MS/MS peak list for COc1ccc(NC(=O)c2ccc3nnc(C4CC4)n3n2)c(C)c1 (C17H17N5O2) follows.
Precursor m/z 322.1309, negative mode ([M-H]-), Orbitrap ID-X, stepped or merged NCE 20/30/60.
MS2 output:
peak_mz: 159.067 322.130 93.034 132.056 64.019
Int.: 100 12 7 5 4
